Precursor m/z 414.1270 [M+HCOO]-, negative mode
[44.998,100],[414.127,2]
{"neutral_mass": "369.1300", "formula": "C17H18F3N3O3", "groups": "imide; alcohol; nitrile; urea; benzene ring; trifluoromethyl", "smiles": "FC(F)(F)c1cc(N2C(=O)N(CCCCO)C(C)(C)C2=O)ccc1C#N", "instrument": "Orbitrap ID-X", "collision_energy": "merged NCE 15/20/60"}
